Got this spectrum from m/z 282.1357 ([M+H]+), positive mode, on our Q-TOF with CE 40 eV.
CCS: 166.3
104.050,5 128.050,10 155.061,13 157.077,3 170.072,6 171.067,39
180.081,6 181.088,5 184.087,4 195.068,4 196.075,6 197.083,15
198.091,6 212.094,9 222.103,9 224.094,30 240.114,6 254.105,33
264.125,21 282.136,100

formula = C15H15N5O
precursor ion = C15H16N5O+
fragments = 264.125 C15H14N5+, 254.105 C13H12N5O+, 224.094 C12H10N5+, 197.083 C11H9N4+, 171.067 C9H7N4+
smiles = OC1CCN(c2cc(-c3ccccc3)nc3ncnn23)C1
name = (3S)-1-{5-phenyl-[1,2,4]triazolo[1,5-a]pyrimidin-7-yl}pyrrolidin-3-ol
